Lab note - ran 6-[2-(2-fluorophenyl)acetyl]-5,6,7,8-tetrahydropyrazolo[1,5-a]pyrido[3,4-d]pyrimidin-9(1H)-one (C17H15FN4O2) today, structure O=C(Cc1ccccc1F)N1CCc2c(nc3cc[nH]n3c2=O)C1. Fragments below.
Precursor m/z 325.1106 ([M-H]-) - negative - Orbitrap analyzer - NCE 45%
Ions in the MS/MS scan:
Intense [>30%] | 189.0772 [C9H9N4O-]
Moderate [5-30%] | 187.0617 [C9H7N4O-], 188.0694 [C9H8N4O-], 305.1034 [C17H13N4O2-], 325.1096 [C17H14FN4O2-]
Faint [<5%] | 102.0344 [C7H4N-], 161.0586 [C8H7N3O-], 162.0666 [C8H8N3O-]
